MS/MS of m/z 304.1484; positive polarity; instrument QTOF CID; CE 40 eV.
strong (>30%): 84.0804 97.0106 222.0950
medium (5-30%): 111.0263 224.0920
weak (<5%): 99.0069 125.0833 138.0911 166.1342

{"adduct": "[M+H]+", "formula": "C16H21N3OS", "precursor_ion": "C16H22N3OS+", "fragments": "222.0950 C12H16NOS+; 125.0833 C7H11NO+; 111.0263 C6H7S+; 97.0106 C5H5S+; 84.0804 C5H10N+", "smiles": "Cc1cnn(CC2CCCN2C(=O)CCc2ccsc2)c1", "name": "1-{2-[(4-methyl-1H-pyrazol-1-yl)methyl]pyrrolidin-1-yl}-3-(thiophen-3-yl)propan-1-one"}
